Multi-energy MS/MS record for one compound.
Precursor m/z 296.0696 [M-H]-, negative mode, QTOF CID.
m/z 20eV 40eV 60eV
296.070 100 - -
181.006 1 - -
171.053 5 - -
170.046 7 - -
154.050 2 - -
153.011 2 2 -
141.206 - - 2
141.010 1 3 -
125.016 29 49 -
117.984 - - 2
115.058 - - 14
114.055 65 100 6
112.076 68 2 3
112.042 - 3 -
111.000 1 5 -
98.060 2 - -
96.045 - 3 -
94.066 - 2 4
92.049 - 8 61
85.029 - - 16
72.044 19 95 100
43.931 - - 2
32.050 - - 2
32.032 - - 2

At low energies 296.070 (C14H15ClNO4-) dominates the spectrum; 72.044 (C3H6NO-) does so at high energies.
FRAGMENTS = 125.016 C7H6Cl-, 114.055 C5H8NO2-, 112.076 C6H10NO-, 92.049 C6H6N-, 85.029 C4H5O2-, 72.044 C3H6NO-
FORMULA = C14H16ClNO4
SMILES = O=C(O)CN(C(=O)COCc1ccccc1Cl)C1CC1
